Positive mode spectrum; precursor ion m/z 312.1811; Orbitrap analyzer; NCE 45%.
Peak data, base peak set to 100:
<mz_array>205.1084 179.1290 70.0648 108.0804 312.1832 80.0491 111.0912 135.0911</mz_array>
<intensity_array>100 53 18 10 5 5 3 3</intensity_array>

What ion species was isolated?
[M+H]+
Deduce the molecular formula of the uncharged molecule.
C17H21N5O
Give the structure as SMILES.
Cc1cccc(NC(=O)Nc2cc(N3CCCCC3)ncn2)c1
